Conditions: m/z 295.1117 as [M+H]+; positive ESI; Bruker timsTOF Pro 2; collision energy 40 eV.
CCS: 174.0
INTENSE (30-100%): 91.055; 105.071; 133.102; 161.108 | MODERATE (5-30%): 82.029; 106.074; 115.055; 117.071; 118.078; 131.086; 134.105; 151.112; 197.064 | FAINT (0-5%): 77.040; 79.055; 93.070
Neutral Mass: 294.1038
Formula: C14H18N2O3S
Fragments: 197.064 C10H13O2S+; 133.102 C10H13+; 131.086 C10H11+; 118.078 C9H10+; 82.029 C4H4NO+
Smiles: CC(C)(C)c1ccc(S(=O)(=O)NCc2cocn2)cc1
